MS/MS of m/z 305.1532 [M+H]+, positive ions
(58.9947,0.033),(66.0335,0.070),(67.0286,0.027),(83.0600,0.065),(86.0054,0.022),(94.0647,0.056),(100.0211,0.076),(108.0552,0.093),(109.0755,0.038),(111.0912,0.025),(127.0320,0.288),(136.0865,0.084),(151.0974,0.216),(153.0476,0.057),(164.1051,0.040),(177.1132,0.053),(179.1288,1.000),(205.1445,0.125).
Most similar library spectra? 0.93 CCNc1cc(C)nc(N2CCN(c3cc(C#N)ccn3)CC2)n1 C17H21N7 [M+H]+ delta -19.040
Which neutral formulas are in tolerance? C11H18F2N6O2 (0.0 ppm), C16H21ClN4 (+1.5 ppm), C13H22ClFN4O (-2.3 ppm), C14H20N6S (-3.6 ppm); 14 CHNOPSFCl formulas within 5 ppm
Neutral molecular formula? C14H20N6S
Top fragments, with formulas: 205.1445 C11H17N4+; 179.1288 C9H15N4+; 151.0974 C7H11N4+; 127.0320 C5H7N2S+; 108.0552 C5H6N3+
Hydrogen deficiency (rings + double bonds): 8
Instrument: Orbitrap ID-X
CE: NCE 60
